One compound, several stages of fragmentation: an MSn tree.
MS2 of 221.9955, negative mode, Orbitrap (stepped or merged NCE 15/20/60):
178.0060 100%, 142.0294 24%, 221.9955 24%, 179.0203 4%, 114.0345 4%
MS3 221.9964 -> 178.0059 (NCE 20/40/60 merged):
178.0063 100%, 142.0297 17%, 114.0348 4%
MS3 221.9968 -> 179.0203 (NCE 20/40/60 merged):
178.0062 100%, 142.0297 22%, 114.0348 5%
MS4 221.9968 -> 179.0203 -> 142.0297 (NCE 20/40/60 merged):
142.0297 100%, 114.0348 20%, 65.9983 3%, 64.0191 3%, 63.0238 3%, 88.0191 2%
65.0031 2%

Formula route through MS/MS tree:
C10H5ClNO3- -(CO2)-> C9H5ClNO-
Q: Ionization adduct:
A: [M-H]-
Q: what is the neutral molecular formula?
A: C10H6ClNO3
Q: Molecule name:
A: 7-Chlorokynurenic acid
Q: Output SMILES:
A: O=C(O)c1cc(=O)c2ccc(Cl)cc2[nH]1
